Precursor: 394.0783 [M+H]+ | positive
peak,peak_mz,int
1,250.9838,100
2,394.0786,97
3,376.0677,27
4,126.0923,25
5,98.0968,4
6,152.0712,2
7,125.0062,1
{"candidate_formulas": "C15H21Cl2F4NS (+0.6 ppm), C18H19NO5S2 (+1.4 ppm), C27H8FN3 (+2.0 ppm), C11H13F6N5O2S (+4.1 ppm), C11H22ClFN3O5PS (+5.1 ppm); 179 CHNOPSFCl formulas within 10 ppm", "formula": "C18H19NO5S2", "name": "rac-(2R,3R)-1-[5-(benzenesulfonyl)thiophene-2-carbonyl]-2-methylpiperidine-3-carboxylic acid", "smiles": "CC1C(C(=O)O)CCCN1C(=O)c1ccc(S(=O)(=O)c2ccccc2)s1", "instrument": "Bruker timsTOF Pro 2", "collision_energy": "20 eV", "ccs": "192.8"}
